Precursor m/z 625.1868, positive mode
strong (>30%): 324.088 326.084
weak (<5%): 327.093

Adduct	[2M+Na]+
Formula	C16H16ClN3O
Instrument	Bruker timsTOF Pro 2
Collision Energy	20 eV
Ccs	265.8
